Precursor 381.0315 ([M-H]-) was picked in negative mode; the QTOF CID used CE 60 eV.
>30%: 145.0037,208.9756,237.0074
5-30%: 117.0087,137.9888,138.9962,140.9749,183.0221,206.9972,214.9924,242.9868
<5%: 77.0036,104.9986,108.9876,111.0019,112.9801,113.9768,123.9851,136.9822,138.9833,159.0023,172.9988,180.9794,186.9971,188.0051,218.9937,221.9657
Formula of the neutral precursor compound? C16H15ClN2O5S. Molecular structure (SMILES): CCOC(=O)Cc1csc(NC(=O)c2cc(Cl)c3c(c2)OCCO3)n1. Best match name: ethyl 2-[2-(8-chloro-2,3-dihydro-1,4-benzodioxine-6-amido)-1,3-thiazol-4-yl]acetate.
